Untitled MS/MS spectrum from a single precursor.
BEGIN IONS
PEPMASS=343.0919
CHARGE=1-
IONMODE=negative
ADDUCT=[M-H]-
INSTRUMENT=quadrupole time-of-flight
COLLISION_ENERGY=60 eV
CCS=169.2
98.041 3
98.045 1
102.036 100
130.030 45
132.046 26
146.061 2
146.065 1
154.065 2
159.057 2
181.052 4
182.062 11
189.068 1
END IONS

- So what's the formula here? C15H15F3N2O4
- Resolved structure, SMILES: CNC(=O)c1cccc(C(=O)N2CC(C(=O)O)C(C(F)(F)F)C2)c1
- Which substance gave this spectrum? (3S,4S)-1-[3-(methylcarbamoyl)benzoyl]-4-(trifluoromethyl)pyrrolidine-3-carboxylic acid
